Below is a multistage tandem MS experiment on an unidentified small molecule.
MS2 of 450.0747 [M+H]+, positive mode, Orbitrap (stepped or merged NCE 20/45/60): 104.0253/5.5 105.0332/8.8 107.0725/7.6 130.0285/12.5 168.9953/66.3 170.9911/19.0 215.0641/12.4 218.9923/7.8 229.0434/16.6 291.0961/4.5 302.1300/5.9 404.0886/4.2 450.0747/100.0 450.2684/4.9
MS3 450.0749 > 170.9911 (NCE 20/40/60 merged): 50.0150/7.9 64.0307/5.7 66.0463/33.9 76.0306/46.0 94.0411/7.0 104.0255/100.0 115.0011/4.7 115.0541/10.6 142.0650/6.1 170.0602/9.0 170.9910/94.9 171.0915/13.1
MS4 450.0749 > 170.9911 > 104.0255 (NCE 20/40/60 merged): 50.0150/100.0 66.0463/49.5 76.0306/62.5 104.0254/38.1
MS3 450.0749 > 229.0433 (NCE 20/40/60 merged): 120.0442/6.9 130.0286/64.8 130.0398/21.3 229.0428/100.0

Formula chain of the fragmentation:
C20H18F2N3O3S2+ -(C13H14FN3OS)-> C7H4FO2S+ -(FOS)-> C7H4O+
C20H18F2N3O3S2+ -(C8H9F2NO2S)-> C12H9N2OS+
Which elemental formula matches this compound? C20H17F2N3O3S2. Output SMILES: c1cccc(S(=O)(=O)C(F)F)c1C(=O)Nc1c2c(nn1-c1ccc(C)cc1)CSC2.
